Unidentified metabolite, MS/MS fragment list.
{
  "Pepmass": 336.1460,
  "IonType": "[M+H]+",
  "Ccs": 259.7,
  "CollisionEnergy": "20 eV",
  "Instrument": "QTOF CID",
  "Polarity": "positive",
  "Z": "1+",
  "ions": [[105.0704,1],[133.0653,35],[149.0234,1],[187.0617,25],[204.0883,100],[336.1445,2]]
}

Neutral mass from [M+H]+: 336.1460 - 1.0073 = 335.1387 Da.
Mass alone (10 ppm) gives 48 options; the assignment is C18H17N5O2, error +1.5 ppm, RDBE 13.
Formulas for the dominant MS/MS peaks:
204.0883 C9H10N5O+, loss of C9H8O
187.0617 C9H7N4O+, loss of C9H11NO
133.0653 C9H9O+, loss of C9H9N5O
Identification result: 3-(2-hydroxy-2,3-dihydro-1H-inden-1-yl)-1-[1-(pyridin-2-yl)-1H-pyrazol-4-yl]urea (C18H17N5O2) with SMILES O=C(Nc1cnn(-c2ccccn2)c1)NC1c2ccccc2CC1O.
